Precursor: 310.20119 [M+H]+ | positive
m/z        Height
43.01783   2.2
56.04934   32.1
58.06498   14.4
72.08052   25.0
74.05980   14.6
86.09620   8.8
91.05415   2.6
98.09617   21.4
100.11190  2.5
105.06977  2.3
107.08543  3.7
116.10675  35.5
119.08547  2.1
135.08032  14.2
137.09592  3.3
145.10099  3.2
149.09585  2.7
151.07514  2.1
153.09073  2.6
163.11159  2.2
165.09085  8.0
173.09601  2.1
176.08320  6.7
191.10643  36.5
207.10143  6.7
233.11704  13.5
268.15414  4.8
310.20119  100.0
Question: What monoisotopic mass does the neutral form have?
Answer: 309.1940
Question: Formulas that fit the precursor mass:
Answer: C17H27NO4 (-0.3 ppm), C12H28ClN5O2 (+2.5 ppm), C10H27N7O2S (-2.5 ppm); 9 CHNOPSFCl formulas within 5 ppm
Question: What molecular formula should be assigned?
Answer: C17H27NO4
Question: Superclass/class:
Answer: Benzenoids / Phenol esters
Question: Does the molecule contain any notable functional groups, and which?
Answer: ester; alcohol; secondary amine; benzene ring
Question: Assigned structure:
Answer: CC(=O)Oc1c(C)cc(OCC(O)CNC(C)C)c(C)c1C
Question: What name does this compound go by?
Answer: Metipranolol
Question: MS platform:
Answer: Orbitrap ID-X
Question: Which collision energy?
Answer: merged NCE 20/30/60
